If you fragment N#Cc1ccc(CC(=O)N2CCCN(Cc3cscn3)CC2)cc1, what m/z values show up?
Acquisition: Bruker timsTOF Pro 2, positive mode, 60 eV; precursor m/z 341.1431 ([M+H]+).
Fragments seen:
BIG PEAKS [30-100%]: 116.0499, 98.0060, 70.9950. MID-SIZE PEAKS [5-30%]: 89.0385. SMALL PEAKS [0-5%]: 213.1044, 142.0641, 141.0494, 127.0322, 98.0844.
CCS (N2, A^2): 175.4
